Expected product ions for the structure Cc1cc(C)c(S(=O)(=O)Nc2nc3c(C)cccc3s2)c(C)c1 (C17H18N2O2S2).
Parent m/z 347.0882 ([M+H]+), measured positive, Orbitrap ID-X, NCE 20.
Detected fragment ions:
abundant, > 30 %: 164.040 [C8H8N2S+], 347.088 [C17H19N2O2S2+] | less abundant, 5–30 %: 119.085 [C9H11+], 137.096, 147.092, 163.032 [C8H7N2S+], 183.047 [C9H11O2S+], 226.994 [C8H7N2O2S2+]
